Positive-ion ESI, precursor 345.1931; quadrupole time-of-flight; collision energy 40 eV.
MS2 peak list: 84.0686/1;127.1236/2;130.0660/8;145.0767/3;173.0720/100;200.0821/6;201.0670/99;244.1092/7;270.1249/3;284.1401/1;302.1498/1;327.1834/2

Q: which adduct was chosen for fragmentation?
[M+H]+
Formulas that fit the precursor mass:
C15H25FN4O4 (-0.5 ppm), C16H29N2O4P (-1.9 ppm), C18H24N4O3 (+2.9 ppm), C17H28O7 (+6.7 ppm), C11H29N4O6P (+9.7 ppm); 42 CHNOPSFCl formulas within 10 ppm
Which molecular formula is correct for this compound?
C18H24N4O3
Resolved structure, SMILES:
Cc1c[nH]c(=O)n1-c1cccc(C(=O)N2CCN(CC(C)O)CC2)c1
Substance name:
1-{3-[4-(2-hydroxypropyl)piperazine-1-carbonyl]phenyl}-5-methyl-2,3-dihydro-1H-imidazol-2-one
